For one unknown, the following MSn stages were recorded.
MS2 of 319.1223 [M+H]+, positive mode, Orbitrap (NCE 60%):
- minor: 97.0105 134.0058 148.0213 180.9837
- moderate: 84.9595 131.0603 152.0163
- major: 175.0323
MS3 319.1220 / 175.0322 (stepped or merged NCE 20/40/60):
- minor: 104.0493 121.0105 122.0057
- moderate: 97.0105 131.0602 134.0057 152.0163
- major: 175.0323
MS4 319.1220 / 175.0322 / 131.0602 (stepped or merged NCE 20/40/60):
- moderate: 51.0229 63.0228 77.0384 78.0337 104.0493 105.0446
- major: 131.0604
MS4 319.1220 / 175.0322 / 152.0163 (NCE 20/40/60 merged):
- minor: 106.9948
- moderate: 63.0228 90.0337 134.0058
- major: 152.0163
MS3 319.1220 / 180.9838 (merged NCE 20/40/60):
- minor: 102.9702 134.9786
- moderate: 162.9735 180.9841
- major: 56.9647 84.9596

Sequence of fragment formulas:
C15H19N4O2S+, minus C6H12N2O2 gives C9H7N2S+, minus CS gives C8H7N2+
1. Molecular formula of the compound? C15H18N4O2S
2. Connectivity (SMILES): C1CC(NC(=O)NCc2nccnc2-c2cccs2)CCO1
